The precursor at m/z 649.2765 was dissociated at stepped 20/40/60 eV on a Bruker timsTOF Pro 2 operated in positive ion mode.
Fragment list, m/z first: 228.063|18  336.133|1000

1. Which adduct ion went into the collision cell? [2M+Na]+
2. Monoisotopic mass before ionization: 313.1426
3. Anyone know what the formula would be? C17H19N3O3
4. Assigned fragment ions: 336.133 C17H19N3NaO3+
5. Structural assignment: Cc1ccnc(NC(=O)C2CCCN(C(=O)c3ccco3)C2)c1
